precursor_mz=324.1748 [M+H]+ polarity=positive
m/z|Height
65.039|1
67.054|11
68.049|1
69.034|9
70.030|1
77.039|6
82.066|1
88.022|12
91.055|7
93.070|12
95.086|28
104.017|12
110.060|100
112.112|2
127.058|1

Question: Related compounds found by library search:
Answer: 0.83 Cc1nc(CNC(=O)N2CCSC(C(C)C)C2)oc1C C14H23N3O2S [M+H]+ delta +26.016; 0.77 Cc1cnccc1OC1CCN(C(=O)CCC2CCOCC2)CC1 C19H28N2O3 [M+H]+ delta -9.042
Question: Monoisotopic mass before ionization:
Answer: 323.1667
Question: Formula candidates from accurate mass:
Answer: C16H25N3O2S (+2.4 ppm), C11H23F2N7S (-8.8 ppm), C16H22FN3O3 (+9.3 ppm), C13H21N7O3 (-9.5 ppm), C13H27Cl2N5 (+9.8 ppm); 28 CHNOPSFCl formulas within 10 ppm
Question: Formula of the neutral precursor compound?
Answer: C16H25N3O2S
Question: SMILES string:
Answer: Cc1nc(CNC(=O)N2CCSC3(CCCCC3)C2)oc1C
Question: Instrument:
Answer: Bruker timsTOF Pro 2
Question: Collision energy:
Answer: 60 eV
Question: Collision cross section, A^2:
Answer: 180.4
